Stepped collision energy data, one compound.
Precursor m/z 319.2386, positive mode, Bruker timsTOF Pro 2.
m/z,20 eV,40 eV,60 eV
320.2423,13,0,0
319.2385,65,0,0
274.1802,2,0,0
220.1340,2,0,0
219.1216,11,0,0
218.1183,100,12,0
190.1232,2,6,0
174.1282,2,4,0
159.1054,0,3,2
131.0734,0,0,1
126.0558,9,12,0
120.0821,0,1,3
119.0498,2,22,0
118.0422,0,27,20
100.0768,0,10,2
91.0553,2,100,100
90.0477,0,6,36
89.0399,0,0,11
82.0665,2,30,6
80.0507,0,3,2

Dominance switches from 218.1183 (C13H16NO2+) to 91.0553 (C7H7+) across the collision energy range.
adduct: [M+H]+
fragments: 218.1183 C13H16NO2+; 126.0558 C6H8NO2+; 119.0498 C8H7O+; 118.0422 C8H6O+; 91.0553 C7H7+; 90.0477 C7H6+; 89.0399 C7H5+; 82.0665 C5H8N+
formula: C19H30N2O2
smiles: CN(C)Cc1ccc(C(=O)N2CCCC2COC(C)(C)C)cc1
